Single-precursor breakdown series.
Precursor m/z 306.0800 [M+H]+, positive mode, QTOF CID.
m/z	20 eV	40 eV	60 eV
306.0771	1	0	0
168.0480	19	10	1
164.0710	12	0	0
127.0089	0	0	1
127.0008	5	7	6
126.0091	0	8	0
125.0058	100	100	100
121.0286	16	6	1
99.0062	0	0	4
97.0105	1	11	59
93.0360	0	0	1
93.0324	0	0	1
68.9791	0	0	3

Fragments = 168.0480 C8H10NOS+; 164.0710 C9H10NO2+; 125.0058 C6H5OS+; 121.0286 C7H5O2+; 97.0105 C5H5S+
Formula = C15H15NO4S
Name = 4-{2-[(4-methylthiophen-3-yl)formamido]ethoxy}benzoic acid
Smiles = O(CCNC(=O)c1cscc1C)c1ccc(C(=O)O)cc1
